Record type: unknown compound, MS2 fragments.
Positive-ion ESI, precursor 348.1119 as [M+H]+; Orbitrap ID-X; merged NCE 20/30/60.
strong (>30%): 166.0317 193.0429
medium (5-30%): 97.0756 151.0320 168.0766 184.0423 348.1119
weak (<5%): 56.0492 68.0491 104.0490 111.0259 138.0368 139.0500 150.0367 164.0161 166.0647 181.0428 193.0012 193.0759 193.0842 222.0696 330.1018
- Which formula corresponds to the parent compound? C15H17N5O3S
- Structure, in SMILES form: Cc1sc2nc(CN3CCN4C(=O)NC(=O)C4C3)[nH]c(=O)c2c1C
